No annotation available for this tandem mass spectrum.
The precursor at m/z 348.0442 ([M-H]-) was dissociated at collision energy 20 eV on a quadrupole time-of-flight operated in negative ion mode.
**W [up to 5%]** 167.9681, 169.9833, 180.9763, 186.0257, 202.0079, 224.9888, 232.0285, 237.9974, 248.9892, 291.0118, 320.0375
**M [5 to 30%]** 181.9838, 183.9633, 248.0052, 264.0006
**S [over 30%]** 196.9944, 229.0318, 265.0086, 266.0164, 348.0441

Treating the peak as [M-H]- leaves a neutral of 348.0442 + 1.0073 = 349.0515 Da.
Candidates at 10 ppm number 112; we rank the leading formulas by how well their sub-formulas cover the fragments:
C10H15N5O5S2 0.0 ppm, 100%
C13H12ClN7OS +0.6 ppm, 100%
C12H12N7O2PS +1.1 ppm, 100%
C12H14Cl2FN5O2 +1.8 ppm, 100%
Explained-intensity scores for C13H12ClN7OS and C10H15N5O5S2 are indistinguishable; the molecular formula is C13H12ClN7OS (+0.6 ppm, RDBE 11).
How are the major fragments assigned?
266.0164 C11H9ClN3OS-, loss of C2H2N4
264.0006 C11H7ClN3OS-, loss of C2H4N4
248.0052 C11H7ClN3S-, loss of C2H4N4O
237.9974 C8H5ClN5S-, loss of C5H6N2O
183.9633 C7H3ClNOS-, loss of C6H8N6
Substructure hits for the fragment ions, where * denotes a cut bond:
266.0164 *Sc1ccc(Cl)cc1NC(=O)c1ccnn1C
264.0006 *Sc1ccc(Cl)cc1NC(=O)c1ccnn1C
237.9974 *Nc1cc(Cl)ccc1Sc1nnnn1C
183.9633 *Sc1ccc(Cl)cc1NC(*)=O
Identified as O=C(Nc1cc(Cl)ccc1Sc1nnnn1C)c1ccnn1C (molecular formula C13H12ClN7OS).
